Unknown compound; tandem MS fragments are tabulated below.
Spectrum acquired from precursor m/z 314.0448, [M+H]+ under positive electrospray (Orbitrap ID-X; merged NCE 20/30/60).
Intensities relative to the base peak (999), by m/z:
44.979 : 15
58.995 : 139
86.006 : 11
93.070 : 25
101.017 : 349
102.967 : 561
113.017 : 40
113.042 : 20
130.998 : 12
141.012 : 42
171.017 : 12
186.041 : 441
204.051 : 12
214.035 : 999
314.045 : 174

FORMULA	C12H15N3OS3
NAME	2-[(4-tert-butyl-1,3-thiazol-2-yl)sulfanyl]-N-(1,3-thiazol-2-yl)acetamide
SMILES	c1(SCC(=O)Nc2nccs2)nc(C(C)(C)C)cs1
